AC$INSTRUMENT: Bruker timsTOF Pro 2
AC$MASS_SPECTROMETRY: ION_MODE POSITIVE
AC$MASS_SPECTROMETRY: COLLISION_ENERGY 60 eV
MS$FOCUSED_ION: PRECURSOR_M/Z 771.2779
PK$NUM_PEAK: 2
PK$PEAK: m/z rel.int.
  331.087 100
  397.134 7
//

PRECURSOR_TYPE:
[2M+Na]+
Formula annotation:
C20H20F2N2O3
